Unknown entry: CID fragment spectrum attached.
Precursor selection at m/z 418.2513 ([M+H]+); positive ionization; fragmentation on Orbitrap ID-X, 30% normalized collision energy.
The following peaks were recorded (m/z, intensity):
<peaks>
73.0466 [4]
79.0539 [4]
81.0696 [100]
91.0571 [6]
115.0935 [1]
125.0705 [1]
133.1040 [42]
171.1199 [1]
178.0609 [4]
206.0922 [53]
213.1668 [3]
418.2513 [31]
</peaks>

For [M+H]+ the neutral molecule weighs 418.2513 - 1.0073 = 417.2440.
The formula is C22H35N3O3Si (-1.8 ppm, RDBE 8).
Peak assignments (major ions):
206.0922 C10H12N3O2+, loss of C12H24OSi
133.1040 C6H17OSi+, loss of C16H19N3O2
81.0696 C6H9+, loss of C16H27N3O3Si
79.0539 C6H7+, loss of C16H29N3O3Si
73.0466 C3H9Si+, loss of C19H27N3O3
For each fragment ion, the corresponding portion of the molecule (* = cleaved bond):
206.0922 *n1c(N)nc2cc(C(=O)OCC)ccc21
133.1040 *O[Si](C)(C)C(C)(C)C
81.0696 *C1CCC(*)CC1
79.0539 *C1CCC(*)CC1
Result: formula C22H35N3O3Si, SMILES C(=O)(OCC)c1ccc2c(c1)nc(N)n2C1CCC(O[Si](C)(C)C(C)(C)C)CC1
